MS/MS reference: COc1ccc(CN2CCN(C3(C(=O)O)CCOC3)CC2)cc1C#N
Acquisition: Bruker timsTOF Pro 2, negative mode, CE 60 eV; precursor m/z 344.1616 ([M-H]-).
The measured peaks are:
{"mz": [144.046,117.022,171.057,143.026,157.041,131.038,89.027,185.072], "intensity": [100,72,59,45,28,11,11,8], "label": ["C9H6NO-","C7H3NO-","C10H7N2O-","C8H3N2O-","C9H5N2O-","C8H5NO-","C6H3N-","C11H9N2O-"]}
